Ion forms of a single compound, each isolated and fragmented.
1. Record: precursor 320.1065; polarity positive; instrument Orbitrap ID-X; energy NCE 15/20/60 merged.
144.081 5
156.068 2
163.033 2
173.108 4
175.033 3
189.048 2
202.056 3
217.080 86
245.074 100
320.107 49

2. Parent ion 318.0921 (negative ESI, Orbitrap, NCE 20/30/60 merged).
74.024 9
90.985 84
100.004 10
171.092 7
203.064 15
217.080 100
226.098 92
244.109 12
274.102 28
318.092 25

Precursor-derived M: 319.0992 from 320.1065 as [M+H]+, 319.0994 from 318.0921 as [M-H]-.
1. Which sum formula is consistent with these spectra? C15H17N3O3S
2. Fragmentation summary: from the [M-H]- precursor, 274.102 C14H16N3OS-; 217.080 C12H13N2S-; 203.064 C11H11N2S-; 100.004 C3H2NO3-; 74.024 C2H4NO2-
3. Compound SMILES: N#Cc1cc2c(nc1SCC(=O)NCC(=O)O)CCCCC2
